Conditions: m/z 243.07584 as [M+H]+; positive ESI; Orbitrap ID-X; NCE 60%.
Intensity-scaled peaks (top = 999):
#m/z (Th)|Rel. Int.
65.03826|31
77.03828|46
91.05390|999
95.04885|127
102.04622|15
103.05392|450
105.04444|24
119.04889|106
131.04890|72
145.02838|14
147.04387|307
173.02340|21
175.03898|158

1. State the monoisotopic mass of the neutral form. 242.0691
2. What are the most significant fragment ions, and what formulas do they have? 147.04387 C9H7O2+, 103.05392 C8H7+, 91.05390 C7H7+
3. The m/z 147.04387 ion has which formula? C9H7O2+
4. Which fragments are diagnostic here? 77.03828 = phenyl
5. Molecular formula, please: C13H10N2O3
6. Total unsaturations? 10
7. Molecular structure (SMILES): c12ccccc1c(Cn1cccn1)c(C(=O)O)o2
